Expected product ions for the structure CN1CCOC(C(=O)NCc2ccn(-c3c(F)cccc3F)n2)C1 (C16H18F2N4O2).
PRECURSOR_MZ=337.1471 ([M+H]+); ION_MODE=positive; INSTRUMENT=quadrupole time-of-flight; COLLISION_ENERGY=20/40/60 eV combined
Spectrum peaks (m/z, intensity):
M/Z                relative abundance assignment
337.148            100                C16H19F2N4O2+
193.058            99                 C10H7F2N2+
100.076            28                 C5H10NO+
153.040            14
140.031            13
166.047            6
